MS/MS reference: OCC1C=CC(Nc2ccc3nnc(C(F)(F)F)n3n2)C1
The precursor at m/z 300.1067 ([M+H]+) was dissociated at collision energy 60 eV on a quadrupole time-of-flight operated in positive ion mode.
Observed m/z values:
strong (>30%): 184.043 [C6H4F2N5+] 77.038 [C6H5+] 204.050 [C6H5F3N5+] 79.054 [C6H7+]
medium (5-30%): 101.020 102.015 78.034 [C5H4N+] 67.029 128.031 156.037 94.040 79.029 108.025 175.035 91.010 142.021 67.054 [C5H7+] 129.026 81.045 120.043
Collision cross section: 163.2
